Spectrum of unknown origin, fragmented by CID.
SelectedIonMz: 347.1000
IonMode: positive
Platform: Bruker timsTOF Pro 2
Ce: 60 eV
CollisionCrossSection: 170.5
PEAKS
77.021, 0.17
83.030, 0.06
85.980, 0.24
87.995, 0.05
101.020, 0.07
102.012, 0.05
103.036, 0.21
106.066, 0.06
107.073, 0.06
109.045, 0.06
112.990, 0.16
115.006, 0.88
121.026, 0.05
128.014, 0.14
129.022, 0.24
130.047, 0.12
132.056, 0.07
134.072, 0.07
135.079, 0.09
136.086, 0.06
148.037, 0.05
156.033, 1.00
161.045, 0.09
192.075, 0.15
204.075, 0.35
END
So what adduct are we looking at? [M+H]+. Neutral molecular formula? C13H14ClF3N6. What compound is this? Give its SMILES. CN(Cc1nnc2n1CCCC2C(F)(F)F)c1ncncc1Cl.
